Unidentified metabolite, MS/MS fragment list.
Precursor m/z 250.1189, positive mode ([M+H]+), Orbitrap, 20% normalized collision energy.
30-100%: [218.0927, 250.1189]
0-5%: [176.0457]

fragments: 218.0927 C11H12N3O2+
formula: C12H15N3O3
rdbe: 7
class: Organoheterocyclic compounds > Benzimidazoles > 2-benzimidazolylcarbamic acid esters
smiles: CCCOc1ccc2nc(NC(=O)OC)[nH]c2c1
name: Oxibendazole
